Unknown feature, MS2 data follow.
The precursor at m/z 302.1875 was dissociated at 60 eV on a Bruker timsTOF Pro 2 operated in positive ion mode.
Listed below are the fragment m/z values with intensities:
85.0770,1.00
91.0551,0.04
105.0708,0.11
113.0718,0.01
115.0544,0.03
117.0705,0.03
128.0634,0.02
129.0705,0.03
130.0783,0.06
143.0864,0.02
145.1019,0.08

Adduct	[M+H]+
Formula	C17H23N3O2
Smiles	O=C(CN1CCNCC1=O)N1CCCC1c1ccccc1C
